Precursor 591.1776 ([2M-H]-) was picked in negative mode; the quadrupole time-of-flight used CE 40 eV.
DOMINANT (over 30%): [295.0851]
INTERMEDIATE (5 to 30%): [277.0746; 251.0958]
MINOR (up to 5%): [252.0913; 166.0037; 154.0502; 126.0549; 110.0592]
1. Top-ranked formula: C14H17ClN2O3
2. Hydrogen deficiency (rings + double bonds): 7
3. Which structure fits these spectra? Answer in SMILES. O=C(CN1CCCC1C(=O)O)NCc1cccc(Cl)c1
